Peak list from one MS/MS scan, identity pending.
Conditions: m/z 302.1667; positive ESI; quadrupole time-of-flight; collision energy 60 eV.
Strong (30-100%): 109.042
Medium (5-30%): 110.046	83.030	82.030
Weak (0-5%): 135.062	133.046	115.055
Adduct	[M+H]+
Formula	C17H20FN3O
Groups	amide; benzene ring; piperidine; pyrazole; aryl fluoride
Smiles	Cc1[nH]ncc1C(=O)N1CCC(Cc2ccc(F)cc2)CC1
Name	4-[(4-fluorophenyl)methyl]-1-(5-methyl-1H-pyrazole-4-carbonyl)piperidine
